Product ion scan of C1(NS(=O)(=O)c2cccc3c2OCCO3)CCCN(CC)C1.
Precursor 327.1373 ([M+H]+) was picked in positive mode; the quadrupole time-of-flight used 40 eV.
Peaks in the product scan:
strong (>30%): 84.081 112.113
medium (5-30%): 98.097 107.013 135.045 327.137
weak (<5%): 82.066 110.097 199.007 271.112
CCS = 177.7
